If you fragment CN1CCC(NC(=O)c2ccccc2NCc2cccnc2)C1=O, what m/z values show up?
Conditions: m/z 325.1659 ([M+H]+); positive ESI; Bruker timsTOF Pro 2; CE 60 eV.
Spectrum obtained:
dominant [30-100%]: 92.050 [C6H6N+]; 132.045 [C8H6NO+]
intermediate [5-30%]: 65.038; 77.038 [C6H5+]; 78.034 [C5H4N+]; 104.050 [C7H6N+]; 106.029; 156.081; 166.065 [C12H8N+]; 167.072 [C12H9N+]; 168.074; 181.076 [C12H9N2+]; 182.083 [C12H10N2+]; 183.091 [C12H11N2+]; 211.086 [C13H11N2O+]
CCS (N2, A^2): 172.4
